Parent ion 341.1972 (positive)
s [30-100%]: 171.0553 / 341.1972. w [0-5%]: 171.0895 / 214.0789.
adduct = [M+H]+
formula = C19H24N4O2
fragments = 171.0553 C10H7N2O+
smiles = CCN1CCC2OCCN(C(=O)c3ccccc3-n3cccn3)C2C1
instrument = Orbitrap ID-X
collision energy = NCE 20%
